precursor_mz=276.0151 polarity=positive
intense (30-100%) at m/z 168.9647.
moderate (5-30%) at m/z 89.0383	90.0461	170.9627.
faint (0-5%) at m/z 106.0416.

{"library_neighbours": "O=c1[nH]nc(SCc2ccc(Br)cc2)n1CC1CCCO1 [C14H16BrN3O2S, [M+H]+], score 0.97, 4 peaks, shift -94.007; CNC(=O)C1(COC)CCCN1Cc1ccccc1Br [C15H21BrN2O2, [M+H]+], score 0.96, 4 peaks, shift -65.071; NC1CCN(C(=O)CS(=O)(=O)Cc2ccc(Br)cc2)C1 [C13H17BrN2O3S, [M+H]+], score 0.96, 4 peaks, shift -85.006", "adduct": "[M+H]+", "formula": "C11H15BrClN", "rdbe": "4", "class": "Phenylmethylamines", "smiles": "CCN(CCCl)Cc1ccccc1Br", "name": "DSP 4", "instrument": "Orbitrap ID-X", "collision_energy": "NCE 60"}
